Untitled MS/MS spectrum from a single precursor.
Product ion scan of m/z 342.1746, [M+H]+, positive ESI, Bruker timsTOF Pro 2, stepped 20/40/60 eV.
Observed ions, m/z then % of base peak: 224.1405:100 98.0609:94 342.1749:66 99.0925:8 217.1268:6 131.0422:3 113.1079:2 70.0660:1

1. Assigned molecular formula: C15H21F2N5O2
2. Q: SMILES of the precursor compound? CN1C(=O)CCC1C(=O)N1CCN(Cc2nccn2C(F)F)CC1
